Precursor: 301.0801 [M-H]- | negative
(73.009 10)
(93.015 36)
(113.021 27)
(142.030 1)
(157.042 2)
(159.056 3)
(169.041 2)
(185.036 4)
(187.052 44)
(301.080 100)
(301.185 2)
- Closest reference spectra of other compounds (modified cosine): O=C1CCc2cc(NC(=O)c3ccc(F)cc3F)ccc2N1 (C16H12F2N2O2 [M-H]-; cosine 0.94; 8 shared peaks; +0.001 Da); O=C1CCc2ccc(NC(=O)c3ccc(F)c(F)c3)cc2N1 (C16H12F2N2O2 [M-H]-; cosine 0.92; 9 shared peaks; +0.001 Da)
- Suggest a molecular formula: C16H12F2N2O2
- What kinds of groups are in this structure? amide; lactam; benzene ring; aryl fluoride
- Candidate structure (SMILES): O=C1CCc2cc(NC(=O)c3cc(F)cc(F)c3)ccc2N1
- MS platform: Bruker timsTOF Pro 2
- Which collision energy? 20/40/60 eV combined
- Collision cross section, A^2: 169.9
